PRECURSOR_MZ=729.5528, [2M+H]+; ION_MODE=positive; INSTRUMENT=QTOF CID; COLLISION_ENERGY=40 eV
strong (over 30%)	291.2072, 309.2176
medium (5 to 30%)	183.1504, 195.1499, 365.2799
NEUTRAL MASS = 364.2726
FORMULA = C21H36N2O3
PRECURSOR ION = C42H73N4O6+
GROUPS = ester, amide, secondary amine, pyrrolidine
SMILES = C(=O)(OC(C)(C)C)C1C(CNC2CCN(C(=O)C3CCCC3)C2)C1(C)C
